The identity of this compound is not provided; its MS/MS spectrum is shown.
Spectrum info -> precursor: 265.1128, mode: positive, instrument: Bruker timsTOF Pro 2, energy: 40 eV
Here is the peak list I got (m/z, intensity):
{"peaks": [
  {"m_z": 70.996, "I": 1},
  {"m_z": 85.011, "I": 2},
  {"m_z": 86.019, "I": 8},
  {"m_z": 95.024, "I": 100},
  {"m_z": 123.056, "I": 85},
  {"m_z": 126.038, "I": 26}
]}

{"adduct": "[M+H]+", "neutral_mass": "264.1045", "precursor_ion": "C12H17N4OS+", "fragments": "126.038 C6H8NS+, 123.056 C6H7N2O+, 95.024 C4H3N2O+", "formula": "C12H16N4OS", "rdbe": "7", "groups": "amide, pyrazole, thiazole", "smiles": "CCn1cc(C(=O)NCc2nc(C)c(C)s2)cn1"}
